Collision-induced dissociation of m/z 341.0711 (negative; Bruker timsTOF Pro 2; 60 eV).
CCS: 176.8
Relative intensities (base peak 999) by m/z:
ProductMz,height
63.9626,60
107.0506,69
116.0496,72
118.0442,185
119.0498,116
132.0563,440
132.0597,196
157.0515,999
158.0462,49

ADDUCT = [M-H]-
NEUTRAL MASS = 342.0787
PRECURSOR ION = C16H13N4O3S-
FRAGMENTS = 157.0515 C8H5N4-; 119.0498 C8H7O-; 107.0506 C7H7O-; 63.9626 O2S-
FORMULA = C16H14N4O3S
RDBE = 12
GROUPS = sulfonamide, benzene ring, pyridine, pyrazole
NAME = N-[2-(1H-pyrazol-1-yl)pyridin-3-yl]-2,3-dihydro-1-benzofuran-5-sulfonamide
SMILES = c1cnn(-c2ncccc2NS(=O)(=O)c2ccc3c(c2)CCO3)c1
